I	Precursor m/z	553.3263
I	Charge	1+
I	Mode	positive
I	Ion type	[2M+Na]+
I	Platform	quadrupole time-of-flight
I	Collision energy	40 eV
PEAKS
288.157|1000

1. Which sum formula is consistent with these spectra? C15H23NO3
2. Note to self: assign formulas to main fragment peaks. 288.157 C15H23NNaO3+
3. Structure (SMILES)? O=C(C1CCCOC1)N1CC2(CCCO2)C1C1CC1
